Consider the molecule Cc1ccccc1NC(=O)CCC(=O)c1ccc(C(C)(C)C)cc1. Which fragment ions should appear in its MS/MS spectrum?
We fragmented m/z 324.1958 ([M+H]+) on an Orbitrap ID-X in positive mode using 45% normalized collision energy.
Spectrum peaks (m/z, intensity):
strong (>30%): 165.091 324.197 [C21H26NO2+]
medium (5-30%): 91.054 [C7H7+] 117.070 [C9H9+] 150.067 191.106 220.133 [C13H18NO2+]
weak (<5%): 105.070 [C8H9+] 164.082 177.091
